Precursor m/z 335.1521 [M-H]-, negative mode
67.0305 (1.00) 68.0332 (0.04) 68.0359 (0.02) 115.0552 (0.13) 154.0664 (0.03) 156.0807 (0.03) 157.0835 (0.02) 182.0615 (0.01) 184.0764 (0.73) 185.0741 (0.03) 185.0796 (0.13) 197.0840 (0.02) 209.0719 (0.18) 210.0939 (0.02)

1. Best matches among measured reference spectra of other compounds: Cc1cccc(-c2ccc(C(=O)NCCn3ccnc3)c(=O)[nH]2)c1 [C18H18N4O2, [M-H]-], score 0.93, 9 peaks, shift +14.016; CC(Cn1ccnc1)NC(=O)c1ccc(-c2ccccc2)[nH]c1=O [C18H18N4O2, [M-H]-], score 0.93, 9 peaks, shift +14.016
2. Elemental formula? C19H20N4O2
3. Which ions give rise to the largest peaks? 209.0719 C13H9N2O-, 184.0764 C12H10NO-, 67.0305 C3H3N2-
4. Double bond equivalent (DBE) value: 12
5. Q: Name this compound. N-[1-(1H-imidazol-1-yl)propan-2-yl]-6-(3-methylphenyl)-2-oxo-1,2-dihydropyridine-3-carboxamide
6. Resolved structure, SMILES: Cc1cccc(-c2ccc(C(=O)NC(C)Cn3ccnc3)c(=O)[nH]2)c1
7. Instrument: Bruker timsTOF Pro 2
8. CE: 60 eV
9. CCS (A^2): 191.2
